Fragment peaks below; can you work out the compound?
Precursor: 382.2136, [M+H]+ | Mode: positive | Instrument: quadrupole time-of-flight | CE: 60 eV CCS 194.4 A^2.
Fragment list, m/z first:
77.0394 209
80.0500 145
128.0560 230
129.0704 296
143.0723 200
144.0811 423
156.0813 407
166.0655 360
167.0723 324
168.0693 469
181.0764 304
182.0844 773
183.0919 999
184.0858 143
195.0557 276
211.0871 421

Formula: C22H27N3O3
Moieties: amide; benzene ring; morpholine; pyrazole
Best-matching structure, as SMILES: CC1(C)CN(C(=O)c2cnn(-c3ccccc3)c2C2CC2)CC2(CCOC2)O1
